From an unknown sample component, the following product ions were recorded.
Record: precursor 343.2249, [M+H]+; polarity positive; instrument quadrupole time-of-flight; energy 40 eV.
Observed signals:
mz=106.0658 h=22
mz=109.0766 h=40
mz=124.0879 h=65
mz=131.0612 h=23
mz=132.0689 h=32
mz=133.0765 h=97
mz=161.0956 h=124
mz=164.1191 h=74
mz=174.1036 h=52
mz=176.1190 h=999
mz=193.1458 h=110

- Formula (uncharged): C18H26N6O
- Structure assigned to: 3-(1,5-dimethyl-1H-pyrazol-4-yl)-1-{2-[6-(dimethylamino)pyridazin-3-yl]pyrrolidin-1-yl}propan-1-one
- Putative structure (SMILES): Cc1c(CCC(=O)N2CCCC2c2ccc(N(C)C)nn2)cnn1C
